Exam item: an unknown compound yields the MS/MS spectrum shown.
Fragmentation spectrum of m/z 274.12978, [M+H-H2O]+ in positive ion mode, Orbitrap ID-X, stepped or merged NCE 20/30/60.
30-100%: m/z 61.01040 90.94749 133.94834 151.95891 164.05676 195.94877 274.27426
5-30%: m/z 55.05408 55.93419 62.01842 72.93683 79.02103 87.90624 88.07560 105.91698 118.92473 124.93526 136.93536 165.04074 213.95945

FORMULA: C13H17N5O3
RDBE: 8
SMILES: CCC(CC)(CNC(=O)c1nc2ncccn2n1)C(=O)O
